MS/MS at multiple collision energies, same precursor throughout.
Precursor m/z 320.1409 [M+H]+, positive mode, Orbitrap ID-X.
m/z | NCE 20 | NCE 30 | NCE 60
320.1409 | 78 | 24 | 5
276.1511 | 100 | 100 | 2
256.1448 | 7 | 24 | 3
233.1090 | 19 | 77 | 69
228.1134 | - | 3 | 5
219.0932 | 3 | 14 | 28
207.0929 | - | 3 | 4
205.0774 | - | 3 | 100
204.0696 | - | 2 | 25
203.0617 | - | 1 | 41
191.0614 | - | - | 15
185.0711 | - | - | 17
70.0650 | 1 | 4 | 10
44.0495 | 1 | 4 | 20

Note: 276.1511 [C15H19FN3O+] is the top peak at low CE, replaced by 205.0774 [C11H10FN2O+] once the energy is high.
Fragmentation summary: 276.1511 C15H19FN3O+, 256.1448 C15H18N3O+, 233.1090 C13H14FN2O+, 219.0932 C12H12FN2O+, 205.0774 C11H10FN2O+, 204.0696 C11H9FN2O+, 203.0617 C11H8FN2O+, 191.0614 C10H8FN2O+. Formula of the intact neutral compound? C16H18FN3O3. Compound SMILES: c1(=O)c(C(=O)O)cn(CC)c2cc(N3CCNCC3)c(F)cc12. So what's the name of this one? norfloxacin.
